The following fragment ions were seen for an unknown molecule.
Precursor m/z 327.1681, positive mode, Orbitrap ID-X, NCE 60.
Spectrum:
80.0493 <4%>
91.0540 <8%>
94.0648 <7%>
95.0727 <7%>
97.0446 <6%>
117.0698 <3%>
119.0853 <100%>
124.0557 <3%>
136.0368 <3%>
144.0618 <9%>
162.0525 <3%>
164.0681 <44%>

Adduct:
[M+H]+
MolecularFormula:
C17H21F3N2O
Propose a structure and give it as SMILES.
CCc1cccc(CC(=O)NCC23CNCC2(C(F)(F)F)C3)c1
